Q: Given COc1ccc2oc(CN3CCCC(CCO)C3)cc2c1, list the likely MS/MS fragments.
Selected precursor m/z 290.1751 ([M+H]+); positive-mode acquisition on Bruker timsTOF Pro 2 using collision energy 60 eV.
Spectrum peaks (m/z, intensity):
LARGE [over 30%]: 118.0420 161.0603. MEDIUM [5 to 30%]: 89.0399 90.0471 146.0370. SMALL [up to 5%]: 77.0400 103.0551 131.0497.
